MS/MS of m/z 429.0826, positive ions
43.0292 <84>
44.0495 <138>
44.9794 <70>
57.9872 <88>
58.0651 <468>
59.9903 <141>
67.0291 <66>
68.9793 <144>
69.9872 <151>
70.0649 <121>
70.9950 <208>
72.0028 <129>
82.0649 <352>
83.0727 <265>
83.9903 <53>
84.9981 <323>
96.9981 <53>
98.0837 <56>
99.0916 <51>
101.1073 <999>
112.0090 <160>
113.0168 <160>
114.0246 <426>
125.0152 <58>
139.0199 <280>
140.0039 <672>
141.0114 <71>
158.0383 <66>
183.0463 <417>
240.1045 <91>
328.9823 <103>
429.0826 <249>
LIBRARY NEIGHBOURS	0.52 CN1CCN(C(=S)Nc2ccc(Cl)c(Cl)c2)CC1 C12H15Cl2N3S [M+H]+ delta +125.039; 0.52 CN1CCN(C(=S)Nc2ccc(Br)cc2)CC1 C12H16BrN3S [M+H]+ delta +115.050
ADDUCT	[M+H]+
FORMULA	C17H21ClN4O3S2
SMILES	Cc1c(Cl)cccc1S(=O)(=O)Nc1nc(CC(=O)N2CCN(C)CC2)cs1
INSTRUMENT	Orbitrap ID-X, MSn scans merged into one pseudo-MS2
COLLISION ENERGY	stepped or merged NCE 20/30/40/45/60
